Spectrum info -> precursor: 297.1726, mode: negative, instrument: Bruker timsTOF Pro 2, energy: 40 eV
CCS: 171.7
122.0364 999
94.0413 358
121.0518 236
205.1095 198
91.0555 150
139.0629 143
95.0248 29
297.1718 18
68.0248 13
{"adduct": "[M-H]-", "formula": "C17H22N4O", "groups": "amide; benzene ring", "smiles": "O=C(CCc1nnc[nH]1)NC1(Cc2ccccc2)CCCC1"}
